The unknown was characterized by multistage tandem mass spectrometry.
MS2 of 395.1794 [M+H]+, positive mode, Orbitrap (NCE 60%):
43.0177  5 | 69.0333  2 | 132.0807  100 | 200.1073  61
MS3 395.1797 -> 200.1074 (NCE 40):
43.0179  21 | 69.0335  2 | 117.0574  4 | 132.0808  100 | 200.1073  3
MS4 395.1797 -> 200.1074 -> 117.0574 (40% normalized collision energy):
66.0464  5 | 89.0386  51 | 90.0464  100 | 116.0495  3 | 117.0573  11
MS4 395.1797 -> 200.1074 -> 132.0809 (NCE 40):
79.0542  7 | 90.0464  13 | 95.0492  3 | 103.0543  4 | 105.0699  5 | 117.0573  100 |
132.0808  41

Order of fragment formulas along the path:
C23H27N2O2S+ -(C10H13NOS)-> C13H14NO+ -(C4H4O)-> C9H10N+
formula	C23H26N2O2S
name	iCRT3
smiles	CCc1ccc(-c2nc(CSCC(=O)NCCc3ccccc3)c(C)o2)cc1
